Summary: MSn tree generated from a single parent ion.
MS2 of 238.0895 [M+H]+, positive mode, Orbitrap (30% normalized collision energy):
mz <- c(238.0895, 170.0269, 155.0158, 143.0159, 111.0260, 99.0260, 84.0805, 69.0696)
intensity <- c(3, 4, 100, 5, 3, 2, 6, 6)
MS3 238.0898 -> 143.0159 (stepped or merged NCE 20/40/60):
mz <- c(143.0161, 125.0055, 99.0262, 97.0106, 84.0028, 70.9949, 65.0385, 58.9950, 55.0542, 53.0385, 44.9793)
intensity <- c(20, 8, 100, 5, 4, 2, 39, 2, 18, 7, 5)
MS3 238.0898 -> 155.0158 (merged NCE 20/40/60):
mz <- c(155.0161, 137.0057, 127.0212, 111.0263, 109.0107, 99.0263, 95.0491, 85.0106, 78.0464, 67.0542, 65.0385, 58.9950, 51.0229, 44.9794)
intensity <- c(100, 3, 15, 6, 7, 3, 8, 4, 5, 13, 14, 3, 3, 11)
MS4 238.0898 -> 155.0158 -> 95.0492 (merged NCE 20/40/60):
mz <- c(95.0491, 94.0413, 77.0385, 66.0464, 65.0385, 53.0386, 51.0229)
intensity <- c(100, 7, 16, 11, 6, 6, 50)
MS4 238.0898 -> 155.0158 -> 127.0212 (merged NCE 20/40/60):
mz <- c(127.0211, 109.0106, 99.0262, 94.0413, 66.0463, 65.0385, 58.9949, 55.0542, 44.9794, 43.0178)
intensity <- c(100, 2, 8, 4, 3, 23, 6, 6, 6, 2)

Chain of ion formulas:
C12H16NO2S+ -(C6H9N)-> C6H7O2S+
C12H16NO2S+ -(C5H9N)-> C7H7O2S+ -(COS)-> C6H7O+
C12H16NO2S+ -(C5H9N)-> C7H7O2S+ -(CO)-> C6H7OS+
{"formula": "C12H15NO2S", "smiles": "O=C(O)c1cc2c(s1)CN(C1CCCC1)C2"}
